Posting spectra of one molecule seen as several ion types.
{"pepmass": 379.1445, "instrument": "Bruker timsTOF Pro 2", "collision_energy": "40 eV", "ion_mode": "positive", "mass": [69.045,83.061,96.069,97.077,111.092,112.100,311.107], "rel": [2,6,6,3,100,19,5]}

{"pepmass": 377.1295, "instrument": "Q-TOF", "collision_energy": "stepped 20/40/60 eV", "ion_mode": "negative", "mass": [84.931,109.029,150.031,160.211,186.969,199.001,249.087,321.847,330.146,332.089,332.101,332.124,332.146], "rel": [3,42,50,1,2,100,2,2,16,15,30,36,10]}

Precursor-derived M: 378.1372 from 379.1445 as [M+H]+; 378.1368 from 377.1295 as [M-H]-.
Formula	C17H22N4O4S
Fragments	from the [M-H]- precursor, 109.029 C6H5O2-
Smiles	CCN1CCN(S(=O)(=O)c2cccc3c2OCCO3)CC1c1ncc[nH]1
